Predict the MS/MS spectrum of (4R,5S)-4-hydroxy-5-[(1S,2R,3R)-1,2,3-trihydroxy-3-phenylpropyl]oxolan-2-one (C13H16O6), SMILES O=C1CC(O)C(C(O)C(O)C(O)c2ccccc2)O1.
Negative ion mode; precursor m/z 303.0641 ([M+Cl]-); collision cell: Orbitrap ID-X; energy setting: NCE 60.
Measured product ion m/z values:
strong (>30%): 59.013 83.013
medium (5-30%): 55.019 97.029 81.034 125.024
weak (<5%): 69.034 44.998
